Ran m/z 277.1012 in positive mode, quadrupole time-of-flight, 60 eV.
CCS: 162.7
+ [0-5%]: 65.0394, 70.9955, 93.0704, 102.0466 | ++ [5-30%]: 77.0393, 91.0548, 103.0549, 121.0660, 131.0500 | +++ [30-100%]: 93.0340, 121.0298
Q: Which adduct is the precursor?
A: [M+H]+
Q: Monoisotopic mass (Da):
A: 276.0932
Q: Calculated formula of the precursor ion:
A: C14H17N2O2S+
Q: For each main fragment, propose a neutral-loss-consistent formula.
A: 121.0298 C7H5O2+; 103.0549 C8H7+; 93.0340 C6H5O+
Q: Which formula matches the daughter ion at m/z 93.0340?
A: C6H5O+
Q: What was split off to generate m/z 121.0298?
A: C7H12N2S
Q: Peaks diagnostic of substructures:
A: 77.0393 = phenyl
Q: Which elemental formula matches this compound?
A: C14H16N2O2S
Q: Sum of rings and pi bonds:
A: 8
Q: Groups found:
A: amide; benzene ring; thiazole
Q: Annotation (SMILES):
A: CCOc1ccccc1C(=O)NCc1csc(C)n1
Q: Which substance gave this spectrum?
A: 2-ethoxy-N-[(2-methyl-1,3-thiazol-4-yl)methyl]benzamide
